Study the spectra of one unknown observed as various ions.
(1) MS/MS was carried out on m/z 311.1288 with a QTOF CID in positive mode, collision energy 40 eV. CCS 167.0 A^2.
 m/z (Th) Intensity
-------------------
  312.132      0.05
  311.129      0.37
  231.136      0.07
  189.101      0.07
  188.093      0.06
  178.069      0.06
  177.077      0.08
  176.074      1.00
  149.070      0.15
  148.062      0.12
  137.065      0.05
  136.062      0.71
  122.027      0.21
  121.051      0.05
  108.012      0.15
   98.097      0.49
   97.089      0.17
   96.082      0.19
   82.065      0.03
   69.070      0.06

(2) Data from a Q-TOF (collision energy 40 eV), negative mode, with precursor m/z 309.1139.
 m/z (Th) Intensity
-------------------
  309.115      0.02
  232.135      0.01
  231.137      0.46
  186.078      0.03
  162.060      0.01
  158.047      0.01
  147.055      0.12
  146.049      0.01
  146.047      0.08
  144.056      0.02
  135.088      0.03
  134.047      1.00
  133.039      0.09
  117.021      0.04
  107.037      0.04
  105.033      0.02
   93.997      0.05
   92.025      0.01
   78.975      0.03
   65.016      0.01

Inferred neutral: 310.1215 from 311.1288 as [M+H]+; 310.1212 from 309.1139 as [M-H]-
Formula: C12H18N6O2S
Fragments: from the [M+H]+ precursor, 176.074 C7H14NO2S+; 136.062 C5H6N5+; 122.027 C3H8NO2S+; 98.097 C6H12N+; 96.082 C6H10N+
Smiles: CS(=O)(=O)N1CCC(CNc2ncnc3[nH]ncc23)CC1
